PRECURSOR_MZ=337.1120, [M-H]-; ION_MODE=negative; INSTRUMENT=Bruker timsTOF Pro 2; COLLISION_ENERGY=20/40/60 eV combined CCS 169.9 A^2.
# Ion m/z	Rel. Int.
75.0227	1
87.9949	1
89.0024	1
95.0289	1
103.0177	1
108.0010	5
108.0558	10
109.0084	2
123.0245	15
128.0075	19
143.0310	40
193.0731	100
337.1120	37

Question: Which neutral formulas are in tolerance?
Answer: C15H16F2N4O3 (+0.7 ppm), C12H17F3N4O4 (-2.7 ppm), C18H15FN4O2 (+4.1 ppm); 72 CHNOPSFCl formulas within 10 ppm
Question: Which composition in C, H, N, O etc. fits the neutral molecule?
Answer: C15H16F2N4O3
Question: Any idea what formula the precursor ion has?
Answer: C15H15F2N4O3-
Question: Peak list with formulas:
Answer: 193.0731 C8H9N4O2-; 143.0310 C7H5F2O-; 108.0558 C5H6N3-
Question: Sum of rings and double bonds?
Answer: 9
Question: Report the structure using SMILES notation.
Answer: COc1ccc(F)c(C(=O)NCC2CCC(c3ncn[nH]3)O2)c1F
